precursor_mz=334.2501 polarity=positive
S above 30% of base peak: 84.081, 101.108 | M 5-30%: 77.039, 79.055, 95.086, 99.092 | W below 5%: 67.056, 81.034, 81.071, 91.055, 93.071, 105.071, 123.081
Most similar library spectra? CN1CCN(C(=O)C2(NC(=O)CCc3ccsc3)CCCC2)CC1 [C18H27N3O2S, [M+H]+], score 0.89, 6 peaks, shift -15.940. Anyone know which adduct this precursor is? [M+H]+. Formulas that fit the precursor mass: C17H36NO3P (-1.4 ppm), C18H36ClNO2 (-1.9 ppm), C19H31N3O2 (+3.6 ppm); 10 CHNOPSFCl formulas within 10 ppm. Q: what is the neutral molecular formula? C19H31N3O2. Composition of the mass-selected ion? C19H32N3O2+. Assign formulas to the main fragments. 105.071 C8H9+; 101.108 C5H13N2+; 99.092 C5H11N2+; 95.086 C7H11+; 93.071 C7H9+; 84.081 C5H10N+; 79.055 C6H7+; 77.039 C6H5+. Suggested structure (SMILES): C1(C2CCC2)CC1C(=O)NC1(C(=O)N2CCN(C)CC2)CCCC1. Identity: 2-cyclobutyl-N-[1-(4-methylpiperazine-1-carbonyl)cyclopentyl]cyclopropane-1-carboxamide. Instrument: Bruker timsTOF Pro 2. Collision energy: 60 eV. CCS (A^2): 183.7.
